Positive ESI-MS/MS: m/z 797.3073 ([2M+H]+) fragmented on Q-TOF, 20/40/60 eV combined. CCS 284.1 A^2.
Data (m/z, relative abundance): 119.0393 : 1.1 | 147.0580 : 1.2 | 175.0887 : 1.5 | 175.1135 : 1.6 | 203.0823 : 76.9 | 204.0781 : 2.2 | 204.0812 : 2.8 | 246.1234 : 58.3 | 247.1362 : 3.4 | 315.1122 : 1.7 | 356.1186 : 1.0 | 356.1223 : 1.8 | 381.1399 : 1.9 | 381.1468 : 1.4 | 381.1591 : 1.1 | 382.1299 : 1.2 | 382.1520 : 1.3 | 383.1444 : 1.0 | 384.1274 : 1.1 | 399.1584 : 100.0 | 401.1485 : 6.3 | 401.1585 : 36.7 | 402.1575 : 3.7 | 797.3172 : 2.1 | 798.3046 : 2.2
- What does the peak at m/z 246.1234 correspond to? C13H16N3O2+
- What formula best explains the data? C21H23ClN4O2
- What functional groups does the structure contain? amide, secondary amine, urea, benzene ring, piperazine, aryl chloride
- SMILES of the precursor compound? O=C(c1cccc(N2CCCNC2=O)c1)N1CCNC(c2cccc(Cl)c2)C1
